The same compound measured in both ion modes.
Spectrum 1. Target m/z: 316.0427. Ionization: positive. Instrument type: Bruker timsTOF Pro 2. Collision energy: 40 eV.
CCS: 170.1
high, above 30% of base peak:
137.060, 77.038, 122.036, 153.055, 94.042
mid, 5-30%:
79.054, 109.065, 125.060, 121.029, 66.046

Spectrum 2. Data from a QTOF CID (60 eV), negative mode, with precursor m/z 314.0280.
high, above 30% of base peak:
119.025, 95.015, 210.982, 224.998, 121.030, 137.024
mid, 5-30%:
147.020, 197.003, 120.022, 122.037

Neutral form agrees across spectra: 315.0354 from 316.0427 as [M+H]+, 315.0353 from 314.0280 as [M-H]-.
{"formula": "C11H13N3O4S2", "fragments": "from the [M-H]- precursor, 121.030 C7H5O2-", "smiles": "COc1ccc(S(=O)(=O)Nc2nnc(C)s2)cc1OC"}
